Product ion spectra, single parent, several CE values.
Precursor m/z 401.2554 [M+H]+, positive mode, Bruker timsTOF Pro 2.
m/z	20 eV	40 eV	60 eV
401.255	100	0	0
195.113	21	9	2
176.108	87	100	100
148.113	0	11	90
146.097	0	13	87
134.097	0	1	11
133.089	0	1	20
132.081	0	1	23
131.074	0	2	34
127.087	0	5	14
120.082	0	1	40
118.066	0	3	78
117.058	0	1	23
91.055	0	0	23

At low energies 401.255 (C22H33N4O3+) dominates the spectrum; 176.108 (C11H14NO+) does so at high energies.
1. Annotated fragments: 195.113 C10H15N2O2+, 176.108 C11H14NO+, 148.113 C10H14N+, 146.097 C10H12N+, 134.097 C9H12N+, 133.089 C9H11N+, 132.081 C9H10N+, 131.074 C9H9N+
2. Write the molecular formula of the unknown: C22H32N4O3
3. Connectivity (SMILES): CN(Cc1ccccc1N1CCOCC1)C(=O)NC1CCN(C(=O)C2CC2)CC1
